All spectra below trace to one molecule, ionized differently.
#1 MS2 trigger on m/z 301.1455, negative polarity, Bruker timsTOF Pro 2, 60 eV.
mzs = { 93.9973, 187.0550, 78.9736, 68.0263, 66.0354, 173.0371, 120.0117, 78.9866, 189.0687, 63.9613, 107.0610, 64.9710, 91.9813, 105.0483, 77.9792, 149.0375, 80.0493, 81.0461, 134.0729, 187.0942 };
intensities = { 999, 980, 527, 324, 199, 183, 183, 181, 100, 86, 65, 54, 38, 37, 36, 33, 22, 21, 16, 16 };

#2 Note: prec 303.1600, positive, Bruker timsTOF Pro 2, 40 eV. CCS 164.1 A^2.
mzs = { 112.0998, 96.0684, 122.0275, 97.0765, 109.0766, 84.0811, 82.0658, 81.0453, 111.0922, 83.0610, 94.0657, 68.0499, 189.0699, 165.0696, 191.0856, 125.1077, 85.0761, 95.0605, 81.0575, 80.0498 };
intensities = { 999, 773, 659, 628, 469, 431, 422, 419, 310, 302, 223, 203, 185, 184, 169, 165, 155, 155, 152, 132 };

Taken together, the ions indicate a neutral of 302.1528 from 301.1455 as [M-H]-; 302.1527 from 303.1600 as [M+H]+.
Q: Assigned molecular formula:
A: C11H22N6O2S
Q: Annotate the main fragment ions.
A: from the [M+H]+ precursor, 122.0275 C3H8NO2S+; 112.0998 C6H12N2+; 109.0766 C6H9N2+; 97.0765 C5H9N2+; 96.0684 C5H8N2+
Q: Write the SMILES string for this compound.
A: CN(C)C1CN(CCNS(C)(=O)=O)CC1n1ccnn1
Q: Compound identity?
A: N-{2-[(3R,4S)-3-(dimethylamino)-4-(1H-1,2,3-triazol-1-yl)pyrrolidin-1-yl]ethyl}methanesulfonamide
